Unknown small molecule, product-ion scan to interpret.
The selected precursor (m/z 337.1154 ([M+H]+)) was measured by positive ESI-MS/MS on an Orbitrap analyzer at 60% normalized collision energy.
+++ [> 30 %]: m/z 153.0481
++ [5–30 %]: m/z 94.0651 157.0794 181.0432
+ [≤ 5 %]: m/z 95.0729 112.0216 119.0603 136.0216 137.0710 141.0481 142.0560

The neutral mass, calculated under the [M+H]+ assumption, is 337.1154 - 1.0073 = 336.1081 Da.
44 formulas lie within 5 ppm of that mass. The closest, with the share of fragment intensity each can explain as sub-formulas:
C15H20N4OS2 +0.8 ppm, 100%
C14H22ClFN2O2S +2.0 ppm, 100%
C12H21FN4O2S2 -2.6 ppm, 100%
C12H18F2N4O3S +4.0 ppm, 100%
C13H25N2O2PS2 -4.1 ppm, 100%
Equal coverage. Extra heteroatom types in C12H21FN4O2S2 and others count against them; C15H20N4OS2 stands (+0.8 ppm, RDBE 8).
Here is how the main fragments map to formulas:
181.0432 C8H9N2OS+, loss of C7H12N2S
157.0794 C7H13N2S+, loss of C8H8N2OS
153.0481 C7H9N2S+, loss of C8H12N2OS
These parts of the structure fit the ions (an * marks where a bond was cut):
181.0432 *C(=O)CSc1nc(C)cc(C)n1
157.0794 *Nc1nc(C(C)(C)C)cs1
153.0481 *CSc1nc(C)cc(C)n1
Structure: Cc1cc(C)nc(SCC(=O)Nc2nc(C(C)(C)C)cs2)n1 (C15H20N4OS2).
